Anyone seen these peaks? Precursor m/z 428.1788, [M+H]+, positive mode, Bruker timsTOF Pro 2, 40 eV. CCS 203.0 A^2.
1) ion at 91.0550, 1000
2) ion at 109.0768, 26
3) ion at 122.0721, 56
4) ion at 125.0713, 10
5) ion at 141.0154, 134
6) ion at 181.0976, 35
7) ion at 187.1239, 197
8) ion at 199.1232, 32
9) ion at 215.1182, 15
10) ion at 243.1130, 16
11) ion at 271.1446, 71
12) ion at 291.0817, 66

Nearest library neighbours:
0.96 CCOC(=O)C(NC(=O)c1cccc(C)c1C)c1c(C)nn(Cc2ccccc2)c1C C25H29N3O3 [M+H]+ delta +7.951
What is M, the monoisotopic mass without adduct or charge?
427.1707
Possible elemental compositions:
C23H23F2N3O3 (+1.8 ppm), C15H22FN9O5 (-3.0 ppm), C14H26F5N3O6 (-6.2 ppm), C20H27ClFN3O4 (+9.6 ppm), C23H21N7O2 (-9.7 ppm); 145 CHNOPSFCl formulas within 10 ppm
Which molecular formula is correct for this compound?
C23H23F2N3O3
Can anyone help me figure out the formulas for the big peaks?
271.1446 C16H19N2O2+, 181.0976 C9H13N2O2+, 141.0154 C7H3F2O+
Ring/double-bond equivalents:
13
Proposed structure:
CCOC(=O)C(NC(=O)c1ccc(F)cc1F)c1c(C)nn(Cc2ccccc2)c1C
